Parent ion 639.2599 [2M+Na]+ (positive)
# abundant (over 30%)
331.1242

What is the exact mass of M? 308.1348. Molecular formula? C13H19F3N2O3. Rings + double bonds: 4. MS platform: Bruker timsTOF Pro 2. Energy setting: 60 eV. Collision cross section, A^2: 233.4.
